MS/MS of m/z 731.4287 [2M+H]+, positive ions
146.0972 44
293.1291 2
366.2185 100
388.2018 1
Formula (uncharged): C22H27N3O2. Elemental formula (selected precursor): C44H55N6O4+. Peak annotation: 366.2185 C22H28N3O2+, 146.0972 C10H12N+. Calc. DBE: 11. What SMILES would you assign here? CCN(CC)C(=O)c1cccc(NC(=O)CN2c3ccccc3CC2C)c1. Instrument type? Bruker timsTOF Pro 2. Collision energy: 40 eV. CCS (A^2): 272.8.
